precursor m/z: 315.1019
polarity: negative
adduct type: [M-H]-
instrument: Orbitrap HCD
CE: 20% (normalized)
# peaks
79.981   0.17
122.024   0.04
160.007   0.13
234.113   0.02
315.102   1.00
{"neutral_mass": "316.1093", "precursor_ion": "C13H19N2O5S-", "formula": "C13H20N2O5S", "smiles": "O=C(NC1(CC)CCOCC1)c1cc(S(N)(=O)=O)c(C)o1"}
